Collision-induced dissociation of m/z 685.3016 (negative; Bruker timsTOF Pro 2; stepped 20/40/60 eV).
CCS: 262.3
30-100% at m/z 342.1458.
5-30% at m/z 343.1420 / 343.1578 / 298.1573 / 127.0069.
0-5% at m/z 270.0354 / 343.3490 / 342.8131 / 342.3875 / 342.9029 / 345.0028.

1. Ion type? [2M-H]-
2. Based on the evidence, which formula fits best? C18H21N3O4
3. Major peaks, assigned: 342.1458 C18H20N3O4-; 298.1573 C17H20N3O2-; 127.0069 C8HNO-
4. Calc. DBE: 10
5. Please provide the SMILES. COCc1cccc(C(=O)N2CCCCC2c2[nH]ncc2C(=O)O)c1
